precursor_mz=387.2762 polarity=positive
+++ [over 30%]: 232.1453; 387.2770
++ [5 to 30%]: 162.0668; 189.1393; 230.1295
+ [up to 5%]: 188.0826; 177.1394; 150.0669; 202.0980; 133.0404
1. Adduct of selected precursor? [M+H]+
2. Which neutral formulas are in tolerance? C19H35FN4O3 (-1.0 ppm), C22H34N4O2 (+1.9 ppm), C21H39ClN2O2 (-2.8 ppm), C21H38O6 (+5.4 ppm), C11H34N10O5 (-6.3 ppm); 26 CHNOPSFCl formulas within 10 ppm
3. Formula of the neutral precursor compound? C22H34N4O2
4. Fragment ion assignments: 232.1453 C13H18N3O+, 230.1295 C13H16N3O+, 189.1393 C12H17N2+, 188.0826 C10H10N3O+, 162.0668 C8H8N3O+
5. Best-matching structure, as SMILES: CC1CCN(c2ccc(CNC(=O)N3CCOCC4(CCCC4)C3)cn2)CC1
6. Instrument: Bruker timsTOF Pro 2
7. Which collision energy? 20/40/60 eV combined
8. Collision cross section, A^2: 202.0
